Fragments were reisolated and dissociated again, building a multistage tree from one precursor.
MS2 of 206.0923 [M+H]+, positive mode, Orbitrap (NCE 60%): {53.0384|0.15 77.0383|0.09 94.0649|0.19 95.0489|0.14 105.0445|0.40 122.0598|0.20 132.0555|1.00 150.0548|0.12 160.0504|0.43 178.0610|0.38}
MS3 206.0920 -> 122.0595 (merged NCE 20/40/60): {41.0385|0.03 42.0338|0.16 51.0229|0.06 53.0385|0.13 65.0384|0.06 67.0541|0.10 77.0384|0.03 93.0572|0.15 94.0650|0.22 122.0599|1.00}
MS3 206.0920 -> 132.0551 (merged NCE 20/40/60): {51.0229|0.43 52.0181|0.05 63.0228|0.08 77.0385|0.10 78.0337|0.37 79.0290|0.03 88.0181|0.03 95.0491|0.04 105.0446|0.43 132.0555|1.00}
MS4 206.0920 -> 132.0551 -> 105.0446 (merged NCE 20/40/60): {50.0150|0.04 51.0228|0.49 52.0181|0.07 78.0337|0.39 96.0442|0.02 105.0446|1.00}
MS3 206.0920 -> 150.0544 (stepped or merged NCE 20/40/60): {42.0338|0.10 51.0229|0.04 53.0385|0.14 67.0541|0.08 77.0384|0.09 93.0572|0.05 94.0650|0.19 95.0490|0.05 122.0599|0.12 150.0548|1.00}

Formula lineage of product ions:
C10H12N3O2+ -(C3H6O2)-> C7H6N3+ -(CHN)-> C6H5N2+
C10H12N3O2+ -(C2H4N2)-> C8H8NO2+
formula: C10H11N3O2
smiles: CCn1ncc2cc(C(=O)O)c(C)nc21
